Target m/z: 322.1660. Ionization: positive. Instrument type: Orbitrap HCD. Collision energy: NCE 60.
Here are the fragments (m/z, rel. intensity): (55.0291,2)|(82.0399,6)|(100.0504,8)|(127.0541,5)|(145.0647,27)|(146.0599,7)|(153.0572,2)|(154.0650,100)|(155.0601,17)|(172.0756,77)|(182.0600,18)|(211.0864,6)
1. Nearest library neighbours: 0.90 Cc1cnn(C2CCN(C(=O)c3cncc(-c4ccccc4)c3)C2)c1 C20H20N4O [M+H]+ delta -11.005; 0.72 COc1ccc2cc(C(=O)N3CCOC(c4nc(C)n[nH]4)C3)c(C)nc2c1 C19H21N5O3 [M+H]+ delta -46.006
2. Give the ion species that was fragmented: [M+H]+
3. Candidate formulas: C14H24FNO6 (-0.1 ppm), C18H19N5O (-0.7 ppm), C10H21ClFN9 (-1.6 ppm), C15H25F2NO2S (+4.1 ppm), C15H20FN5O2 (-4.3 ppm); 12 CHNOPSFCl formulas within 5 ppm
4. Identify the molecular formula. C18H19N5O
5. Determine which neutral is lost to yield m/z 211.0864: C5H9N3
6. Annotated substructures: amide; benzene ring; pyridine
7. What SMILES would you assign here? CC(C)n1ncnc1CNC(=O)c1cncc(-c2ccccc2)c1
8. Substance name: 5-phenyl-N-{[1-(propan-2-yl)-1H-1,2,4-triazol-5-yl]methyl}pyridine-3-carboxamide
